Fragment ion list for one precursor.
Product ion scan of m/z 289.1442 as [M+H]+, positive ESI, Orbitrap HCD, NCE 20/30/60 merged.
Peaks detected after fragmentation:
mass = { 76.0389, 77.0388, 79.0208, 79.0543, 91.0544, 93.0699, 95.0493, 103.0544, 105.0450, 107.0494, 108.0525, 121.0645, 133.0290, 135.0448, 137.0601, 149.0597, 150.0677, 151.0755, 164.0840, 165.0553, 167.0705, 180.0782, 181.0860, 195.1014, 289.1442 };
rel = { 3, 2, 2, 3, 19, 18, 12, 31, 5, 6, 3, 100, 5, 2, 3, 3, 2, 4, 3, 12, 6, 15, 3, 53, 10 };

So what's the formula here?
C17H20O4
Substructures:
phenol, methoxy, benzene ring
What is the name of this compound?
Batatasin V
What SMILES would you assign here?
COc1cc(CCc2ccccc2O)cc(OC)c1OC
Biological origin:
Empetrum nigrum, Dioscorea preussii and others
